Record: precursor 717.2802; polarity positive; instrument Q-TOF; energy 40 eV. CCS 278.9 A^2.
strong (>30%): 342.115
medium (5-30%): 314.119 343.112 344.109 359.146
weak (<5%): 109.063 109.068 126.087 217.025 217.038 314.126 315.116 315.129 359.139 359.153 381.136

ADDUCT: [2M+H]+
FORMULA: C19H22N2O3S
PRECURSOR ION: C38H45N4O6S2+
SMILES: NC(=O)C1CCCCC1NS(=O)(=O)c1ccc(-c2ccccc2)cc1
